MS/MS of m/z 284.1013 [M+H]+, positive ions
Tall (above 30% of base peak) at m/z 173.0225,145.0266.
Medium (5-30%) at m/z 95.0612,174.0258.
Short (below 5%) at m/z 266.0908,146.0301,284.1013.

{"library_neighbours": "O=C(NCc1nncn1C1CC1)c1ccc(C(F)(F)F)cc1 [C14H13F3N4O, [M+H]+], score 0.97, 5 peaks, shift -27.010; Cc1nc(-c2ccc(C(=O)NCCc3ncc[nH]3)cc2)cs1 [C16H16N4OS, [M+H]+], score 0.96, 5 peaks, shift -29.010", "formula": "C13H12F3N3O", "neutral_losses": "H2O (water) to 266.0908", "groups": "amide, benzene ring, pyrazole, trifluoromethyl", "smiles": "Cc1n[nH]c(C)c1NC(=O)c1cccc(C(F)(F)F)c1", "instrument": "Bruker timsTOF Pro 2", "collision_energy": "40 eV", "ccs": "171.7"}
